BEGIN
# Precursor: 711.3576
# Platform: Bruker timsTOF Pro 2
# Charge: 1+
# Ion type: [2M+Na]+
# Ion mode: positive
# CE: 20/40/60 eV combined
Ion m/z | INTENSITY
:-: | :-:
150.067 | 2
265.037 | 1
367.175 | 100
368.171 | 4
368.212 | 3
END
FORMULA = C18H24N4O3
PRECURSOR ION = C36H48N8NaO6+
GROUPS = amide, benzene ring, imidazole
SMILES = O=C(CCC1CCCCC1)NCC(=O)Nc1ccc2[nH]c(=O)[nH]c2c1
